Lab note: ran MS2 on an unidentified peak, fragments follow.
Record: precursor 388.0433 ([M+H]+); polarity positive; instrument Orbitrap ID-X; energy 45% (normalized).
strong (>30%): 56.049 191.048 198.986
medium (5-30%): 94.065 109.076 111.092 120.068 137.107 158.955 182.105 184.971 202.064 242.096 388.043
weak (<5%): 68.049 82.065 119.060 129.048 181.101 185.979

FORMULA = C13H18BrN5O2S
SMILES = CCn1cc(S(=O)(=O)N2CC(Cn3cc(Br)cn3)C2)nc1C
NAME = 4-({3-[(4-bromo-1H-pyrazol-1-yl)methyl]azetidin-1-yl}sulfonyl)-1-ethyl-2-methyl-1H-imidazole
